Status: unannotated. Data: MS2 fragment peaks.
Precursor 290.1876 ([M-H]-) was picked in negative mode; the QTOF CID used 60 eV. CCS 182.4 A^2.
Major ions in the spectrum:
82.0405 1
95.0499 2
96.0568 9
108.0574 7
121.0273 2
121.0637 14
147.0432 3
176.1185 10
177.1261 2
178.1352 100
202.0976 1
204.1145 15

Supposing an [M-H]- ion, M works out to 290.1876 + 1.0073 = 291.1949 Da.
My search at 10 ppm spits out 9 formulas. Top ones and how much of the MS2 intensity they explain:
C16H25N3O2 +0.7 ppm, 100%
C9H22FN9O +6.0 ppm, 99%
C12H21N9 +9.9 ppm, 100%
Coverage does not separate C16H25N3O2 from C12H21N9; the formula is C16H25N3O2 (+0.7 ppm, RDBE 6).
Fragment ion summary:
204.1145 C11H14N3O-, loss of C5H10O
178.1352 C10H16N3-, loss of C6H8O2
176.1185 C10H14N3-, loss of C6H10O2
108.0574 C5H6N3-, loss of C11H18O2
96.0568 C4H6N3-, loss of C12H18O2
Parts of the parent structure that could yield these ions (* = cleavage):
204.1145 *C(=O)Nc1cc(C2CCCCCC2)[nH]n1
178.1352 *Nc1cc(C2CCCCCC2)[nH]n1
176.1185 *Nc1cc(C2CCCCCC2)[nH]n1
Top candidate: N-(5-cycloheptyl-1H-pyrazol-3-yl)oxane-4-carboxamide, C16H25N3O2, SMILES O=C(Nc1cc(C2CCCCCC2)[nH]n1)C1CCOCC1
